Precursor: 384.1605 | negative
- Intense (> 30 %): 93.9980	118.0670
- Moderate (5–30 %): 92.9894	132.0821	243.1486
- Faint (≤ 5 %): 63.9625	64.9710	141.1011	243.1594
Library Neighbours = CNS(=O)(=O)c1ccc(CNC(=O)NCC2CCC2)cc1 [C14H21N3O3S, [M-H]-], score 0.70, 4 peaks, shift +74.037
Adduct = [M+HCOO]-
Formula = C16H25N3O3S
Fragments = 243.1486 C15H19N2O-, 132.0821 C9H10N-, 118.0670 C8H8N-, 93.9980 CH4NO2S-, 92.9894 CH3NO2S-
Smiles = c1cc(CNC(=O)NC2CCCCC2)ccc1CS(=O)(=O)NC
Instrument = Bruker timsTOF Pro 2
Collision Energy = 40 eV
Ccs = 190.1
